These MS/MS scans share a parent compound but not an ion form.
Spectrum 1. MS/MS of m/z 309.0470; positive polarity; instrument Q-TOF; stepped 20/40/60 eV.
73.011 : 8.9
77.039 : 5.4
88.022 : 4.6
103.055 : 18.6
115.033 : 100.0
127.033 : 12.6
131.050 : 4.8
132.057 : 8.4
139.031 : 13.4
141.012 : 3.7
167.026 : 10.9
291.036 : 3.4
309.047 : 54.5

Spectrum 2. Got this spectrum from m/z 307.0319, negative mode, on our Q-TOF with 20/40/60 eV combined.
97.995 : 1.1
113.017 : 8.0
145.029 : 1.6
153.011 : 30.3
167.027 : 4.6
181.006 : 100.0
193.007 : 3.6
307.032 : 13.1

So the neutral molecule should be 308.0397 from 309.0470 as [M+H]+; 308.0392 from 307.0319 as [M-H]-.
FORMULA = C14H13ClN2O2S
FRAGMENTS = from the [M-H]- precursor, 193.007 C10H6ClO2-, 181.006 C9H6ClO2-, 167.027 C9H8ClO-, 153.011 C8H6ClO-, 113.017 C4H5N2S-
SMILES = Cc1cnc(NC(=O)C2COc3ccc(Cl)cc3C2)s1
NAME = 6-chloro-N-(5-methyl-1,3-thiazol-2-yl)-3,4-dihydro-2H-1-benzopyran-3-carboxamide
